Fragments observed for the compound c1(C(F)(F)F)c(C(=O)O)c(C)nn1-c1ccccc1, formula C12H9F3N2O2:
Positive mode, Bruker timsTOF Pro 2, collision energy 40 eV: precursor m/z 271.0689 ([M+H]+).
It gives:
77.039;100 C6H5+
187.067;96
231.057;63 C12H8FN2O2+
207.073;50 C11H9F2N2+
167.049;48
177.028;47 C6H4F3N2O+
155.026;46 C6H4FN2O2+
166.047;44
117.058;36
133.046;30
271.069;29 C12H10F3N2O2+
160.057;29
187.048;29
140.050;26 C10H6N+
155.061;24
131.042;19
157.077;19 C10H9N2+
227.080;18 C11H10F3N2+
134.041;18
180.063;14
